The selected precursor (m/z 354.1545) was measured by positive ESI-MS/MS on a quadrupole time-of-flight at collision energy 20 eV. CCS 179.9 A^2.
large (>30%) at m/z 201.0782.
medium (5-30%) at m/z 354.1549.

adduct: [M+H]+
neutral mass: 353.1463
fragments: 201.0782 C10H9N4O+
formula: C16H18F3N5O
rdbe: 9
smiles: O=C(Nc1ccnn1Cc1ccccn1)N1CCC(C(F)(F)F)CC1
